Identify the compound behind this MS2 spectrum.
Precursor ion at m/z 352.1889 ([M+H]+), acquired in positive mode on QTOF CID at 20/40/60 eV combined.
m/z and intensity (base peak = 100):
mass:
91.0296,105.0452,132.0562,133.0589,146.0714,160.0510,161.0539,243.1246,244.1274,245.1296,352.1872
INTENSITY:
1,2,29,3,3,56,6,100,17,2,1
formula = C18H21N7O
smiles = Cn1cnc2cc(C(=O)N3CCCC3Cn3cc(C4CC4)nn3)cnc21
